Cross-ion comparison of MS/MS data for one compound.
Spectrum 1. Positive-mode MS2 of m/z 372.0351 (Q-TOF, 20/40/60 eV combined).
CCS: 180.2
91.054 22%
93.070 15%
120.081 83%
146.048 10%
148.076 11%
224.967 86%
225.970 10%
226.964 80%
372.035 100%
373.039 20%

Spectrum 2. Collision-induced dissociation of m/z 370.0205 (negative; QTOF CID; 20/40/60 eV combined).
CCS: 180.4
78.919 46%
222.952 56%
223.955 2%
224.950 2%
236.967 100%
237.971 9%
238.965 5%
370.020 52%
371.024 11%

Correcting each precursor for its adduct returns 371.0278 from 372.0351 as [M+H]+; 371.0278 from 370.0205 as [M-H]-.
- Formula: C17H14BrN3O2
- Product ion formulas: from the [M-H]- precursor, 236.967 C9H6BrN2O-; 222.952 C8H4BrN2O-; 78.919 Br-
- Molecular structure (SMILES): Cc1ccccc1NC(=O)Cn1cnc2ccc(Br)cc2c1=O
